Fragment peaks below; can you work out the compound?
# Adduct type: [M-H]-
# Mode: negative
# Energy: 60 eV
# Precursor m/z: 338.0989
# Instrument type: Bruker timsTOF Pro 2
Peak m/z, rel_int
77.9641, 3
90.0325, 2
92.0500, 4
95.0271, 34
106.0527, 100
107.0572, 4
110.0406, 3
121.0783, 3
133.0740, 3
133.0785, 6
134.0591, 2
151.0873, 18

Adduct [M-H]- -> M = 338.0989 + 1.0073 = 339.1062 Da
74 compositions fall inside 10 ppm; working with C15H18FN3O3S (+2.6 ppm; RDBE 8).
Main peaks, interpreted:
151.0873 C8H11N2O-, loss of C7H6FNO2S
92.0500 C6H6N-, loss of C9H11FN2O3S
77.9641 NO2S-, loss of C15H17FN2O
Which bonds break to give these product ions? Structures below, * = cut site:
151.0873 *C1CCCOC1c1cn[nH]c1
77.9641 *NS(*)(=O)=O
Here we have 2-fluoro-N-{[(2R,3S)-2-(1H-pyrazol-4-yl)oxan-3-yl]methyl}benzene-1-sulfonamide, C15H18FN3O3S, whose SMILES is c1n[nH]cc1C1OCCCC1CNS(=O)(=O)c1ccccc1F.
